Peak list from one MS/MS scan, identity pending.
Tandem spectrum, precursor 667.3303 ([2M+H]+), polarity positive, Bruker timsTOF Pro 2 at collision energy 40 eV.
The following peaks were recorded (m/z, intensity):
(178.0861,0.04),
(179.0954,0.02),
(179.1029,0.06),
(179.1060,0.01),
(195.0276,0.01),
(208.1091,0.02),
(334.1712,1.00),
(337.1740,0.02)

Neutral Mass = 333.1601
Precursor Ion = C32H41F2N10O4+
Formula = C16H20FN5O2
Rdbe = 9
Smiles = Cc1cnc(NC2CCN(c3cc(=O)n(C)c(=O)n3C)C2)c(F)c1
